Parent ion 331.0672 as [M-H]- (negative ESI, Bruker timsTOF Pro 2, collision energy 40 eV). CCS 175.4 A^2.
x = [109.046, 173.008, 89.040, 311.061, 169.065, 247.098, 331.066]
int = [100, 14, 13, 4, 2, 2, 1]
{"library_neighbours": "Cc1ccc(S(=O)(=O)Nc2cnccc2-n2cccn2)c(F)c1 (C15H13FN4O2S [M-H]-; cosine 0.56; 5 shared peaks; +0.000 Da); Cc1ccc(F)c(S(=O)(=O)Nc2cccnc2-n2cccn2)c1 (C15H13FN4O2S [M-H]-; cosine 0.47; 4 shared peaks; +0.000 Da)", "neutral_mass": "332.0743", "candidate_formulas": "C15H13FN4O2S (+0.5 ppm), C12H14F2N4O3S (-3.0 ppm), C19H18Cl2O (+3.0 ppm), C14H12N4O6 (-3.6 ppm); 88 CHNOPSFCl formulas within 10 ppm", "formula": "C15H13FN4O2S", "fragments": "173.008 C7H6FO2S-; 109.046 C7H6F-; 89.040 C7H5-", "rdbe": "11", "smiles": "Cc1cccc(F)c1S(=O)(=O)Nc1cc(-c2ccncc2)n[nH]1"}
